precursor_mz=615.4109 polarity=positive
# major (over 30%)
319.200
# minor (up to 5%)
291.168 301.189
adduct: [2M+Na]+
formula: C16H28N2O3
fragments: 319.200 C16H28N2NaO3+
groups: amide; alcohol
smiles: CN(CC(O)CNC(=O)C1(C)CCC1)C(=O)C1(C)CCC1
name: N-{2-hydroxy-3-[(1-methylcyclobutyl)formamido]propyl}-N,1-dimethylcyclobutane-1-carboxamide
instrument: Bruker timsTOF Pro 2
collision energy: stepped 20/40/60 eV
ccs: 247.5
